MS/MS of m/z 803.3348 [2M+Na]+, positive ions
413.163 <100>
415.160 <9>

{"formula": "C19H26N4O3S", "instrument": "Bruker timsTOF Pro 2", "collision_energy": "20 eV", "ccs": "271.4"}
